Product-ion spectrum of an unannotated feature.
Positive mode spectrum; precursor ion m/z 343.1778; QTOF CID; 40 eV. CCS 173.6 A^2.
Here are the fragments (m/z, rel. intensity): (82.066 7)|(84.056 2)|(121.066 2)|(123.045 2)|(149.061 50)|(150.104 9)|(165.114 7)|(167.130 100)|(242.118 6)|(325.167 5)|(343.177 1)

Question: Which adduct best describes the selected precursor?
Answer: [M+H]+
Question: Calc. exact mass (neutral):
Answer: 342.1692
Question: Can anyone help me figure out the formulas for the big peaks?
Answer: 325.167 C18H21N4O2+, 242.118 C15H16NO2+, 167.130 C8H15N4+, 165.114 C8H13N4+, 150.104 C8H12N3+, 149.061 C9H9O2+, 82.066 C5H8N+
Question: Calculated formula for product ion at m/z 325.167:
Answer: C18H21N4O2+
Question: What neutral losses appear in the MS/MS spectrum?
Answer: H2O (water) to 325.167
Question: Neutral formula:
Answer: C18H22N4O3
Question: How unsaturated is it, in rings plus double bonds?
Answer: 10
Question: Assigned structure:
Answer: Cn1cnnc1C1CCN(C(=O)Cc2ccc3c(c2)OCCO3)CC1
